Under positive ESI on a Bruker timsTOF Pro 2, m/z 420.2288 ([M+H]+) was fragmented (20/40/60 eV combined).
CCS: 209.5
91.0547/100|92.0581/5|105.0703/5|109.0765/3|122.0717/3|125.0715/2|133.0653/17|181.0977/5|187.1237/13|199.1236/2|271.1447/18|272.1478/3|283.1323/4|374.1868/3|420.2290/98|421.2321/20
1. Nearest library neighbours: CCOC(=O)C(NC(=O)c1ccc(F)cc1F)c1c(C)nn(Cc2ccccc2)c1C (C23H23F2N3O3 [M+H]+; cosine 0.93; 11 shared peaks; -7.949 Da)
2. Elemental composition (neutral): C25H29N3O3
3. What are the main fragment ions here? 271.1447 C16H19N2O2+; 187.1237 C12H15N2+; 133.0653 C9H9O+; 105.0703 C8H9+; 91.0547 C7H7+
4. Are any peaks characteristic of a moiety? 91.0547 = benzyl/tropylium
5. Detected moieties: ester, amide, benzene ring, pyrazole
6. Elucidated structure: CCOC(=O)C(NC(=O)c1cccc(C)c1C)c1c(C)nn(Cc2ccccc2)c1C
7. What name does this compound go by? ethyl 2-(1-benzyl-3,5-dimethyl-1H-pyrazol-4-yl)-2-[(2,3-dimethylphenyl)formamido]acetate
